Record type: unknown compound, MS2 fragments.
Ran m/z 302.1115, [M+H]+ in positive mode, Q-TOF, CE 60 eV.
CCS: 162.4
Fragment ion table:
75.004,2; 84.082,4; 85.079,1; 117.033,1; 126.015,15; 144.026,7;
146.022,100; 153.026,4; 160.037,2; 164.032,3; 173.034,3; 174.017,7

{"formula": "C13H14F3N3O2", "smiles": "CC1C(=O)NCCCN1C(=O)c1cccc(C(F)(F)F)n1"}
